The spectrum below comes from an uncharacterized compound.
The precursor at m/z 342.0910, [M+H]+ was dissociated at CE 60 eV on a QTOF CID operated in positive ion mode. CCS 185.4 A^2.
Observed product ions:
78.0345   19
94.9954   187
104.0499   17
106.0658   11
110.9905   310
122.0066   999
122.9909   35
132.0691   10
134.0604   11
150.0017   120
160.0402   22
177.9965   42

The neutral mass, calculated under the [M+H]+ assumption, is 342.0910 - 1.0073 = 341.0837 Da.
The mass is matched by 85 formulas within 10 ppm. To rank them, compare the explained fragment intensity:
C17H15N3O3S +0.9 ppm, 100%
C10H15N9OS2 -1.1 ppm, 100%
C14H16FN3O4S -2.4 ppm, 100%
C14H13F2N3O5 +4.1 ppm, 100%
No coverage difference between C17H15N3O3S and C10H15N9OS2 was observed; formula = C17H15N3O3S (+0.9 ppm, RDBE 12).
Fragments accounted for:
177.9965 C8H4NO2S+, loss of C9H12N2O
150.0017 C7H4NOS+, loss of C10H12N2O2
122.0066 C6H4NS+, loss of C11H12N2O3
The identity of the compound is CNC(=O)c1ccc(NC(=O)c2ncoc2-c2cccs2)c(C)c1, formula C17H15N3O3S.
